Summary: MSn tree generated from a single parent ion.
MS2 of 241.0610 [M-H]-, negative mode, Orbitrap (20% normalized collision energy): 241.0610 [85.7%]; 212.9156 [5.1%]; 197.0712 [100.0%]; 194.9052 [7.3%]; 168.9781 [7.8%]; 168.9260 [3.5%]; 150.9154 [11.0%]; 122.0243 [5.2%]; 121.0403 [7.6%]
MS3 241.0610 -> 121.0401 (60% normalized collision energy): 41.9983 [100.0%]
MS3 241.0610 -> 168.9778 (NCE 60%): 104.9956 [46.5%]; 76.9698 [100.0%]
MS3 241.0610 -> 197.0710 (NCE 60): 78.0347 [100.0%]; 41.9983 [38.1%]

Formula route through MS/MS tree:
C13H9N2O3- -(C7H4O2)-> C6H5N2O-
C13H9N2O3- -(CO2)-> C12H9N2O-
{"formula": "C13H10N2O3", "smiles": "O=C(O)c1cccc(NC(=O)c2cccnc2)c1"}
